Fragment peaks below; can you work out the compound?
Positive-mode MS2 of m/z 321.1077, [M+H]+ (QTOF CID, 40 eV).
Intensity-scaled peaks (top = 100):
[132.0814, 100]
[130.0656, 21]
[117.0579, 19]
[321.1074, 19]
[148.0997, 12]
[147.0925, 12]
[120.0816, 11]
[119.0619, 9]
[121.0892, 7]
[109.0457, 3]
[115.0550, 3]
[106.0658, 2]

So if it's [M+H]+, the molecule itself is 321.1077 - 1.0073 = 320.1004 Da.
Note: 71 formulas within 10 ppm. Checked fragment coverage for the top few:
C9H17FN8S2 +0.8 ppm, 100%
C14H11F3N6 +2.2 ppm, 100%
C16H17FN2O2S +3.0 ppm, 100%
Coverage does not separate C16H17FN2O2S from C14H11F3N6; the formula is C16H17FN2O2S (+3.0 ppm, RDBE 9).
Fragment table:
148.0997 C9H12N2+, loss of C7H6FO2S
130.0656 C9H8N+, loss of C7H10FNO2S
Match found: C16H17FN2O2S / Cc1cc(S(=O)(=O)NC2CCc3ncccc3C2)ccc1F
Caveat: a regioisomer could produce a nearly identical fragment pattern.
